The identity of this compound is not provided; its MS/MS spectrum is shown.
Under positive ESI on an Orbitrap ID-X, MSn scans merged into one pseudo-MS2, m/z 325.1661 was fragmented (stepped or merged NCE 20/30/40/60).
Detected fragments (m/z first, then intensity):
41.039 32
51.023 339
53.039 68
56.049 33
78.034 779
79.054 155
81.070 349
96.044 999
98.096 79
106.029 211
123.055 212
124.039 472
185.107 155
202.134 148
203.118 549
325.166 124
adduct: [M+H]+
precursor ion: C18H21N4O2+
fragments: 203.118 C12H15N2O+; 96.044 C5H6NO+; 78.034 C5H4N+
formula: C18H20N4O2
smiles: O=C(NC1CCCCC1NC(=O)c1ccccn1)c1ccccn1
